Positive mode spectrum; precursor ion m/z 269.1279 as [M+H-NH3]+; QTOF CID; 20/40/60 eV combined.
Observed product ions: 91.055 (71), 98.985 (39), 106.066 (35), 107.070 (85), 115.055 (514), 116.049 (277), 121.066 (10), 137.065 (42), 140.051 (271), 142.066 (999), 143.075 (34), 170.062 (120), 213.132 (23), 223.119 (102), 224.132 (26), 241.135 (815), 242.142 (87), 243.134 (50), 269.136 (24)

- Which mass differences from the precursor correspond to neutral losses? CO (carbon monoxide) to 241.135
- Which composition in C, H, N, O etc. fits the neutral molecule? C16H19N3O2
- In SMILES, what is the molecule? CCCC(NC(=O)c1nccc2c(C)cccc12)C(N)=O
- Exam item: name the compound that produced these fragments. (2S)-2-[(5-methylisoquinolin-1-yl)formamido]pentanamide
